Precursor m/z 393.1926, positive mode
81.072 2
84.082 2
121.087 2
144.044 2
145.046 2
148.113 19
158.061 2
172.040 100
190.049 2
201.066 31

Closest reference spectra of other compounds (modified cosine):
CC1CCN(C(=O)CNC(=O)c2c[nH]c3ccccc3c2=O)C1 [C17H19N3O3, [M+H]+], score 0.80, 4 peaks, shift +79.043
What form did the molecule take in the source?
[M+H]+
Which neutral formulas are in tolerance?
C16H29ClF4N2O2 (-0.1 ppm), C22H24N4O3 (+1.2 ppm), C18H30ClFN2O4 (-6.3 ppm); 92 CHNOPSFCl formulas within 10 ppm
Neutral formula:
C22H24N4O3
What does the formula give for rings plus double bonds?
13
Structural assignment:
Cn1cccc1C1CCCCN1C(=O)CNC(=O)c1cnc2ccccc2c1O
Instrument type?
Bruker timsTOF Pro 2
Collision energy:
40 eV
Collision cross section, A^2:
266.5
